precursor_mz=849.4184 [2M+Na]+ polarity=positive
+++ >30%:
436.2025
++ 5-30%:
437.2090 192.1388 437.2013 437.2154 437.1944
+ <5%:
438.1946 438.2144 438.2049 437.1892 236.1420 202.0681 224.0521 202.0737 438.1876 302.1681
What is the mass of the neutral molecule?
413.2137
What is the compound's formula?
C23H31N3O2S
Annotate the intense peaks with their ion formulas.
192.1388 C12H18NO+
Connectivity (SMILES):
N1(C(=O)NC(C)c2sc(-c3ccccc3)nc2C)CC(O)CC1C1CCCCC1
Instrument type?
Bruker timsTOF Pro 2
Energy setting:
60 eV
Collision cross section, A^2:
285.8
